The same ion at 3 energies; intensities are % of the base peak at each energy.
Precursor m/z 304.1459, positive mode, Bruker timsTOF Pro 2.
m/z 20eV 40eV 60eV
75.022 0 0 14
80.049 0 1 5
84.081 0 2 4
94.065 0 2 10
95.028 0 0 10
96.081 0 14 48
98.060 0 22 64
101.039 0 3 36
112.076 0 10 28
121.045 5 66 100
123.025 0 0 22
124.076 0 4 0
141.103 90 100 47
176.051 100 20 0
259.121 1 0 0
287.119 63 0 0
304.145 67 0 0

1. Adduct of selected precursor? [M+H]+
2. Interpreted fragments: 287.119 C16H16FN2O2+; 176.051 C10H7FNO+; 141.103 C7H13N2O+; 112.076 C6H10NO+; 98.060 C5H8NO+; 96.081 C6H10N+; 75.022 C6H3+
3. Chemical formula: C16H18FN3O2
4. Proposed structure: NC(=O)C1CCN(Cc2ncc(-c3ccc(F)cc3)o2)CC1
